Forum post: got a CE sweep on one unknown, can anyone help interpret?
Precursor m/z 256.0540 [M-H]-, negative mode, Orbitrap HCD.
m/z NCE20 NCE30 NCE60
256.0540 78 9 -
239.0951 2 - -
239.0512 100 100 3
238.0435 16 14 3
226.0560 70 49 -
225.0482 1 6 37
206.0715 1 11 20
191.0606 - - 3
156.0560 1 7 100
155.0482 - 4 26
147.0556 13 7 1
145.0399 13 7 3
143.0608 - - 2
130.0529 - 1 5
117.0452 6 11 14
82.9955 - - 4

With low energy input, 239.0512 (C13H9N3S-) is the prominent product ion; with high energy input, 156.0560 (C9H6N3-) is.
Q: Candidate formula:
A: C13H11N3OS
Q: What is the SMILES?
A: ON=C(Cc1nc2ccccc2[nH]1)c1cccs1
